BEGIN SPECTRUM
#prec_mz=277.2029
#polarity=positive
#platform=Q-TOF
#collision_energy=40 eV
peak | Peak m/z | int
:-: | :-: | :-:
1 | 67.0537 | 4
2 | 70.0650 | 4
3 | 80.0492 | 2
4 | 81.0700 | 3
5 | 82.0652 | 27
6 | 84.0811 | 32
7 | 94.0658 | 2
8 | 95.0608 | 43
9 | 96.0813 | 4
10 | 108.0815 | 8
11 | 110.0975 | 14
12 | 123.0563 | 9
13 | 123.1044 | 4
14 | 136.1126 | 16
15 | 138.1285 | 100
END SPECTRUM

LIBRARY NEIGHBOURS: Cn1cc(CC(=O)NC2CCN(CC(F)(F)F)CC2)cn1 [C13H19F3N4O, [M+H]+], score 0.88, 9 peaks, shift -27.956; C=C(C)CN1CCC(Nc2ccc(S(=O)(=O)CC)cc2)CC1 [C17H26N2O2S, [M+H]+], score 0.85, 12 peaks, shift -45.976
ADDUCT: [M+H]+
CANDIDATE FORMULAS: C15H24N4O (+2.2 ppm), C14H29ClN2O (-4.4 ppm), C12H28N4OS (-10.0 ppm); 8 CHNOPSFCl formulas within 10 ppm
FORMULA: C15H24N4O
RDBE: 6
NAME: 2-(1-methyl-1H-pyrazol-4-yl)-N-[1-(2-methylprop-2-en-1-yl)piperidin-4-yl]acetamide
SMILES: C=C(C)CN1CCC(NC(=O)Cc2cnn(C)c2)CC1
